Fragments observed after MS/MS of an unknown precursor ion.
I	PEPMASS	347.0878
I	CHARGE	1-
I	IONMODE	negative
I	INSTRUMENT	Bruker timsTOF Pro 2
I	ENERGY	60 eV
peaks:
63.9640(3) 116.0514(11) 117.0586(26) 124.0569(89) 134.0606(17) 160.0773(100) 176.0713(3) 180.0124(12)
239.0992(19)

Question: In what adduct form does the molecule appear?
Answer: [M-H]-
Question: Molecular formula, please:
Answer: C17H17FN2O3S
Question: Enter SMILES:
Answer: c1cc(S(=O)(=O)Nc2ccc(F)cc2C)cc2c1CCN2C(C)=O
Question: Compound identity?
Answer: 1-acetyl-N-(4-fluoro-2-methylphenyl)-2,3-dihydro-1H-indole-6-sulfonamide
